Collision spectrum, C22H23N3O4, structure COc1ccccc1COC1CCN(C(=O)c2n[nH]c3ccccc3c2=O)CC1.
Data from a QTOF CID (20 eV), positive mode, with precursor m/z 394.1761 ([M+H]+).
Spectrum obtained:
91.055 / 8, 121.065 / 100, 254.093 / 3, 272.104 / 6, 394.178 / 14
Ion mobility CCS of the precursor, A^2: 190.9
